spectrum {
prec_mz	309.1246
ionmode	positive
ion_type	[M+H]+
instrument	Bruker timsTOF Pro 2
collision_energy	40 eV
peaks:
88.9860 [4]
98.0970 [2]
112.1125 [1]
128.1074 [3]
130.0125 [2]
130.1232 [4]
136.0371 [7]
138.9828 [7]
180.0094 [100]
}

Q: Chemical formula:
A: C13H19F3N2OS
Q: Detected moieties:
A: alcohol, tertiary amine, piperidine, thiazole, trifluoromethyl
Q: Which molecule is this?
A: rac-[(2R,3S)-3-methyl-1-{[2-methyl-4-(trifluoromethyl)-1,3-thiazol-5-yl]methyl}piperidin-2-yl]methanol
Q: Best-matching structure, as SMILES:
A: Cc1nc(C(F)(F)F)c(CN2CCCC(C)C2CO)s1
